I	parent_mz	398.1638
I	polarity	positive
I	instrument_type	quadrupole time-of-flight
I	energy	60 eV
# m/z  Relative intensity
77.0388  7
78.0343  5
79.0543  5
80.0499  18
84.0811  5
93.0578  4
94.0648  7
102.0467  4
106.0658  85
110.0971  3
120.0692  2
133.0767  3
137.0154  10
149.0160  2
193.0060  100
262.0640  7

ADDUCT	[M+H]+
CANDIDATE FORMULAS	C22H24ClN3O2 (+2.1 ppm), C12H25ClFN9OS (-2.5 ppm), C14H28ClN5O4S (+3.7 ppm), C13H28N5O5PS (+4.1 ppm); 104 CHNOPSFCl formulas within 10 ppm
FORMULA	C22H24ClN3O2
PRECURSOR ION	C22H25ClN3O2+
FRAGMENTS	193.0060 C10H6ClO2+; 106.0658 C7H8N+; 80.0499 C5H6N+
DIAGNOSTIC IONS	84.0811 = tetrahydropyridinium (piperidine type), 77.0388 = phenyl
SMILES	Cc1c(C(=O)NC2CCN(C(C)c3ccncc3)CC2)oc2ccc(Cl)cc12
